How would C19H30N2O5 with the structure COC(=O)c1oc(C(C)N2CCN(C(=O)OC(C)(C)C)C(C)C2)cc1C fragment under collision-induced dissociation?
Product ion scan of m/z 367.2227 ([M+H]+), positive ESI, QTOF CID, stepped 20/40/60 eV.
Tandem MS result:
Mass         rel_int      Annotation
======================================
77.0389      0.141        C6H5+
79.0546      0.066        C6H7+
101.1080     0.087        C5H13N2+
107.0499     0.224        C7H7O+
139.0762     0.038        C8H11O2+
145.0979     0.067        C6H13N2O2+
167.0710     1.000        C9H11O3+
CCS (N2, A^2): 196.7
